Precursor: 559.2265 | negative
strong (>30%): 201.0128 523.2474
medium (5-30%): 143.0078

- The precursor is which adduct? [M+Cl]-
- Formula: C27H36N6O3S
- Which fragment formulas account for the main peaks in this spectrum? 523.2474 C27H35N6O3S-
- Substance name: Fedratinib
- In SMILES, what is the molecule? Cc1cnc(Nc2ccc(OCCN3CCCC3)cc2)nc1Nc1cccc(S(=O)(=O)NC(C)(C)C)c1
- Which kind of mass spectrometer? Orbitrap ID-X
- Energy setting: NCE 20
